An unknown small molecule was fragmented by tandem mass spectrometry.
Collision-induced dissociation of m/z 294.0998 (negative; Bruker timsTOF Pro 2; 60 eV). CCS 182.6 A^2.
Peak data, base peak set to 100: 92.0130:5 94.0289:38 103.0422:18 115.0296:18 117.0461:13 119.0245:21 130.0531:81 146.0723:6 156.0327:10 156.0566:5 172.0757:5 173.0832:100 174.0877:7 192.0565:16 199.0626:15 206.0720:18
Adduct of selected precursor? [M-H]-. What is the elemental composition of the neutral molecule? C15H13N5O2. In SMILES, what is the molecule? Cc1nc(-c2cccc(NC(=O)c3cccnc3O)c2)n[nH]1. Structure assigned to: 2-hydroxy-N-[3-(5-methyl-1H-1,2,4-triazol-3-yl)phenyl]pyridine-3-carboxamide.
